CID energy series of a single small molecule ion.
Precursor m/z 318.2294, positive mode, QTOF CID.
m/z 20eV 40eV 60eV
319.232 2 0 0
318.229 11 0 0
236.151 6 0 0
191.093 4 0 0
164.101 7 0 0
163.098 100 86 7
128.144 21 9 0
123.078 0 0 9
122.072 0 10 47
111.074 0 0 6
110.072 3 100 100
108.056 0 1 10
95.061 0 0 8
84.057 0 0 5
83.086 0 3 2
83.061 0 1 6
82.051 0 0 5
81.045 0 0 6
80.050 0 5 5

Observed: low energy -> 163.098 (C8H11N4+) base peak; high energy -> 110.072 (C5H8N3+) base peak.
Question: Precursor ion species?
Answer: [M+H]+
Question: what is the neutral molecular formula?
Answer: C17H27N5O
Question: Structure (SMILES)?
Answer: CCN(C(=O)C(C)Nc1ccn(CCC#N)n1)C1CCCCC1
